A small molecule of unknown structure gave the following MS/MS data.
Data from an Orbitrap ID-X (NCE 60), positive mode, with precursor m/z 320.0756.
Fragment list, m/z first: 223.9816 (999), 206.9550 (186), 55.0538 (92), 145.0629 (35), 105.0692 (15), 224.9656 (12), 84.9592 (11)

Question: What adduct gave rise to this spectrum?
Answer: [M+H]+
Question: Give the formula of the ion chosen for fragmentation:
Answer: C15H19BrN3+
Question: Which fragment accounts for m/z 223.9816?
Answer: C8H7BrN3+
Question: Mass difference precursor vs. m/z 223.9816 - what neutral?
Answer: C7H12
Question: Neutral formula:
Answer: C15H18BrN3
Question: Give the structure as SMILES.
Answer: Brc1ccc2ncnc(NC3CCCCCC3)c2c1
